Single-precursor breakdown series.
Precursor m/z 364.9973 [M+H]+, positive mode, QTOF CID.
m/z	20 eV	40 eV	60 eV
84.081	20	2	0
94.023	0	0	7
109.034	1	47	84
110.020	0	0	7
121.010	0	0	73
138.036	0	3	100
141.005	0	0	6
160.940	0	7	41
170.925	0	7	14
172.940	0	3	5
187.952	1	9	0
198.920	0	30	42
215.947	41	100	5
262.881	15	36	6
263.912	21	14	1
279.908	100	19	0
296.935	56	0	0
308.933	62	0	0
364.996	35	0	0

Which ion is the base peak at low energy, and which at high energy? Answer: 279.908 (C7H4BrFNO3S+) and 138.036 (C7H5FNO+), respectively.
For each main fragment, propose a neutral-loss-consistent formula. 296.935 C7H7BrFN2O3S+, 279.908 C7H4BrFNO3S+, 263.912 C7H4BrFNO2S+, 262.881 C7HBrFO3S+, 170.925 C6HBrF+, 138.036 C7H5FNO+, 84.081 C5H10N+. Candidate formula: C12H14BrFN2O3S. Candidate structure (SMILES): O=C(N)c1cc(S(=O)(=O)NC2CC2CC)c(Br)cc1F.
